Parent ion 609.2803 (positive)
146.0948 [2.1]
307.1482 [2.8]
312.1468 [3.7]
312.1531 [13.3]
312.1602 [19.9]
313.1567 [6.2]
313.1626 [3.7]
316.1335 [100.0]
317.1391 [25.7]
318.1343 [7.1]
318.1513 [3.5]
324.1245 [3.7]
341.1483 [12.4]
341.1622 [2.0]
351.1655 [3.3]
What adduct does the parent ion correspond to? [2M+Na]+. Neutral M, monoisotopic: 293.1449. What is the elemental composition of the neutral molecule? C16H23NO2S. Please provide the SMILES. CSC1(CNC(=O)Cc2cccc(C)c2)CCOCC1. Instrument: Bruker timsTOF Pro 2. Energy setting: 40 eV. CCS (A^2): 246.1.
